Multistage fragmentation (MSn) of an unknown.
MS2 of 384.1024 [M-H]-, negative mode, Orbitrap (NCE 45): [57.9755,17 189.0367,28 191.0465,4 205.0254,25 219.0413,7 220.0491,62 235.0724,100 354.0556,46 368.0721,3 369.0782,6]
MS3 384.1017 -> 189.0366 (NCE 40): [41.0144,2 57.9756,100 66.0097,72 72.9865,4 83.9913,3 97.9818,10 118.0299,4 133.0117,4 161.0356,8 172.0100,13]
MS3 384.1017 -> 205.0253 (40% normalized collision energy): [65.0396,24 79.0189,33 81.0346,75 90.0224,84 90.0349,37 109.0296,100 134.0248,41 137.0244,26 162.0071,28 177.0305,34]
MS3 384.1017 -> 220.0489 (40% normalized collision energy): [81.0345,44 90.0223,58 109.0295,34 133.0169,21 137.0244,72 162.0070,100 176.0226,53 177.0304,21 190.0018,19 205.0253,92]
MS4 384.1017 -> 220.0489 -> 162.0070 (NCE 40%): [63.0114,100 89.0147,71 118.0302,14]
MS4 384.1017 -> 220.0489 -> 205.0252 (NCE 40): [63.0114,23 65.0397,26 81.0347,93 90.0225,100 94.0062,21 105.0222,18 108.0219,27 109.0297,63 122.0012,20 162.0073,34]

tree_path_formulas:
C19H18N3O4S- -(C10H11O4)-> C9H7N3S-
{"formula": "C19H19N3O4S", "smiles": "c1ccccc1Cc1nnc(NC(=O)c2cc(OC)c(OC)c(OC)c2)s1"}
